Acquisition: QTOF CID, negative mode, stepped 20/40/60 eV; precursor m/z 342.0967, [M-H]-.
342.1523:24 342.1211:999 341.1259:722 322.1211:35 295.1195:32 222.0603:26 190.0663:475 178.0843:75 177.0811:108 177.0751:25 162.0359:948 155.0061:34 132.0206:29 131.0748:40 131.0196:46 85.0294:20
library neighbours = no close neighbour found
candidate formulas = C12H15F2N7OS (+3.8 ppm), C16H19F2NO3S (-4.1 ppm), C11H17N7O4S (-6.7 ppm), C11H19F2N3O5S (+7.7 ppm); 72 CHNOPSFCl formulas within 10 ppm
formula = C16H19F2NO3S
fragments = 162.0359 C9H5FNO-
smiles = C1CC(NC(=O)C2(c3ccc(F)cc3F)CCC2)C(C)S1(=O)=O
